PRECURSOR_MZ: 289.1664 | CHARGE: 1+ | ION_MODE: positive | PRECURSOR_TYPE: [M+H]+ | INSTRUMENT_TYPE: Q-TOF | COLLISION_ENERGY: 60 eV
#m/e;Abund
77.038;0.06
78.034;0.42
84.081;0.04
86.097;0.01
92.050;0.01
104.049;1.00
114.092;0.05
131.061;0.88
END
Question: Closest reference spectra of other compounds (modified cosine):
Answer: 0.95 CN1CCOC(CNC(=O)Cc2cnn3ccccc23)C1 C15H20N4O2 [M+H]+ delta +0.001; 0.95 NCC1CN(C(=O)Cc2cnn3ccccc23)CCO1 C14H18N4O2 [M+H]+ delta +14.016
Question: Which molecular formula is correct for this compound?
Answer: C15H20N4O2
Question: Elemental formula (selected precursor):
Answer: C15H21N4O2+
Question: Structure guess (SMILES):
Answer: CCN1CCOC(C(=O)NCc2cnn3ccccc23)C1
